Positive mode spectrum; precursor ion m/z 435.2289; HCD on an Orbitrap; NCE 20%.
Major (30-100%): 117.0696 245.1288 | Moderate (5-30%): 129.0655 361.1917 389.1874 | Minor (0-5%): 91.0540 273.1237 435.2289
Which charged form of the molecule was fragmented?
[M+H-H2O]+
How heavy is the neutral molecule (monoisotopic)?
452.2311
Proposed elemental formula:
C26H32N2O5
Note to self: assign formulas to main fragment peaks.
245.1288 C14H17N2O2+; 129.0655 C5H9N2O2+; 117.0696 C9H9+
What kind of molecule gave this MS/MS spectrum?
Organic acids and derivatives > Peptidomimetics > Peptoid-peptide hybrids
What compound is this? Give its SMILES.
CCOC(=O)C(CCc1ccccc1)NC(C)C(=O)N(CC(=O)O)C1Cc2ccccc2C1
Compound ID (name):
Delapril
